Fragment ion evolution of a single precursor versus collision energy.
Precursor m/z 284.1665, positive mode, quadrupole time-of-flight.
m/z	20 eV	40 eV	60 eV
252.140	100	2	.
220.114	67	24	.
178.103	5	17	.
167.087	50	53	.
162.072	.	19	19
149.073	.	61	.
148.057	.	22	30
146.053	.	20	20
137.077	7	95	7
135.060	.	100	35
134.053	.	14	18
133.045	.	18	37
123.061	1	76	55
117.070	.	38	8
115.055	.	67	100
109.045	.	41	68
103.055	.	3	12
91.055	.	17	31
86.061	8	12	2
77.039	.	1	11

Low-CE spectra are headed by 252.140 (C14H19FNO2+); high-CE spectra are headed by 115.055 (C9H7+).
adduct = [M+H]+
fragments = 252.140 C14H19FNO2+, 220.114 C13H15FNO+, 178.103 C11H13FN+, 167.087 C10H12FO+, 162.072 C10H9FN+, 148.057 C9H7FN+, 146.053 C10H7F+, 137.077 C9H10F+
formula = C15H22FNO3
smiles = COC(CN1CCOC(c2ccc(F)c(C)c2)C1)OC
